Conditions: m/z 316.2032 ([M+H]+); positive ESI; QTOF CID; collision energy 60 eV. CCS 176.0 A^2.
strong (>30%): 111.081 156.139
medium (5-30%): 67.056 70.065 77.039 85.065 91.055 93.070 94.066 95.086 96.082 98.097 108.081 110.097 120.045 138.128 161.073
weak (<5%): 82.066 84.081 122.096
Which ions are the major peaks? 156.139 C9H18NO+; 111.081 C7H11O+; 110.097 C7H12N+; 98.097 C6H12N+; 93.070 C7H9+
What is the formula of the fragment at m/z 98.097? C6H12N+
Formula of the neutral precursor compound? C18H25N3O2
From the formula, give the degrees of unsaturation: 8
What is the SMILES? CCC1(CO)CCCN(Cc2nc3ccccc3c(=O)n2C)C1
Name: 2-{[3-ethyl-3-(hydroxymethyl)piperidin-1-yl]methyl}-3-methyl-3,4-dihydroquinazolin-4-one
